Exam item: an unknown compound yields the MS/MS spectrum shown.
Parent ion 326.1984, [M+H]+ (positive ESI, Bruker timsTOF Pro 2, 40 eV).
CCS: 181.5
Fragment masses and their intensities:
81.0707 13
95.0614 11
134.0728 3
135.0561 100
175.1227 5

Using [M+H]+, the arithmetic 326.1984 - 1.0073 gives 325.1911 Da for M.
At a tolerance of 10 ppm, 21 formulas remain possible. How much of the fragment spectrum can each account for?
C15H24FN5O2 -0.9 ppm, 100%
C16H28N3O2P -2.4 ppm, 100%
C18H23N5O +2.7 ppm, 100%
Coverage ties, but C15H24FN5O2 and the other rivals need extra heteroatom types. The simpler C18H23N5O is right (+2.7 ppm; RDBE 10).
Reading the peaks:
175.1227 C11H15N2+, loss of C7H9N3O
135.0561 C7H7N2O+, loss of C11H17N3
134.0728 C7H8N3+, loss of C11H16N2O
95.0614 C5H7N2+, loss of C13H17N3O
81.0707 C6H9+, loss of C12H15N5O
Observed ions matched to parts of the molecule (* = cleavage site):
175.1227 *C1CCC(Nc2ccccn2)CC1
135.0561 *C(=O)c1cc2n(n1)CCC2
95.0614 *Nc1ccccn1
81.0707 *C1CCC(*)CC1
Compound: N-[(1r,4r)-4-[(pyridin-2-yl)amino]cyclohexyl]-4H,5H,6H-pyrrolo[1,2-b]pyrazole-2-carboxamide. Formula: C18H23N5O. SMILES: O=C(NC1CCC(Nc2ccccn2)CC1)c1cc2n(n1)CCC2.
